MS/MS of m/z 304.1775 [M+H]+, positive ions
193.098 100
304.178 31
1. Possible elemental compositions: C10H24F3N5S (-0.8 ppm), C15H21N5O2 (+2.3 ppm), C14H26ClN3O2 (-3.7 ppm), C15H29NOS2 (+3.8 ppm), C12H25N5O2S (-8.8 ppm); 14 CHNOPSFCl formulas within 10 ppm
2. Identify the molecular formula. C15H21N5O2
3. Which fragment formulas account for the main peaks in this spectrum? 193.098 C10H13N2O2+
4. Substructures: amide, imidazole, pyrazole
5. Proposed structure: CN(C(=O)C1CCCOC1c1nccn1C)c1ccn(C)n1
6. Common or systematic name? (2R,3R)-N-methyl-2-(1-methyl-1H-imidazol-2-yl)-N-(1-methyl-1H-pyrazol-3-yl)oxane-3-carboxamide
7. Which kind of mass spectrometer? Bruker timsTOF Pro 2
8. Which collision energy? 20 eV
9. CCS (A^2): 165.6
